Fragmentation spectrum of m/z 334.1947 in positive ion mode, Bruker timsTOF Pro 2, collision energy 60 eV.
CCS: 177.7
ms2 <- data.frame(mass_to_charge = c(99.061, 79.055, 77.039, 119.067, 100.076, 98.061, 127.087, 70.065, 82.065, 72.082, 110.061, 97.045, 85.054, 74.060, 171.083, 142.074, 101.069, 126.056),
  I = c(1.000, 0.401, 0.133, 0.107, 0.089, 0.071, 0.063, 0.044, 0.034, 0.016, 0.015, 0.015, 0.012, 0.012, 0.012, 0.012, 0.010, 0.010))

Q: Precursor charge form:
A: [M+H]+
Q: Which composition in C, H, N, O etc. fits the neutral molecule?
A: C15H25F2N3O3
Q: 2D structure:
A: CN(CC(N)=O)CC1CN(C(=O)C2CCC(F)(F)CC2)CCO1
Q: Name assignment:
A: 2-({[4-(4,4-difluorocyclohexanecarbonyl)morpholin-2-yl]methyl}(methyl)amino)acetamide
